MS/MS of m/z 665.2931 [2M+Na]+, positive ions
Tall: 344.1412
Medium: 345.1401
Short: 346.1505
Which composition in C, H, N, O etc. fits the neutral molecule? C16H23N3O2S. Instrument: Bruker timsTOF Pro 2. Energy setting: 20 eV. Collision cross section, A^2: 247.1.
